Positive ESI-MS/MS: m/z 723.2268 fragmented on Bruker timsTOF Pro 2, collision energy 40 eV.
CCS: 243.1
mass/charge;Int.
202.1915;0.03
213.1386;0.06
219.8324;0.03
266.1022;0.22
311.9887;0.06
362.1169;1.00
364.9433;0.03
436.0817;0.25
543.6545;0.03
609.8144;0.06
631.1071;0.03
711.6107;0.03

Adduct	[2M+H]+
Formula	C16H24ClNO4S
